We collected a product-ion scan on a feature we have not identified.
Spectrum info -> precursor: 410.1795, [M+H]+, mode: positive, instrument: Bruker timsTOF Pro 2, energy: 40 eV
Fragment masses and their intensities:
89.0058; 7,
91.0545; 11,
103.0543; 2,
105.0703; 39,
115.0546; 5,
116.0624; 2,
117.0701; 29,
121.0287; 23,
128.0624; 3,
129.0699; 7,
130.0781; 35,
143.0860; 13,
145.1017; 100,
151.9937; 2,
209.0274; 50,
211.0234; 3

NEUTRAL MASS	409.1712
PRECURSOR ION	C24H28NO3S+
FRAGMENTS	209.0274 C10H9O3S+, 145.1017 C11H13+, 143.0860 C11H11+, 130.0781 C10H10+, 129.0699 C10H9+, 117.0701 C9H9+, 105.0703 C8H9+, 91.0545 C7H7+
DIAGNOSTIC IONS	91.0545 = benzyl/tropylium
FORMULA	C24H27NO3S
RDBE	12
GROUPS	amide, benzene ring
NAME	4-(cyclopropanesulfonyl)-N-cyclopropyl-N-[3-(2-methylphenyl)cyclobutyl]benzamide
SMILES	Cc1ccccc1C1CC(N(C(=O)c2ccc(S(=O)(=O)C3CC3)cc2)C2CC2)C1
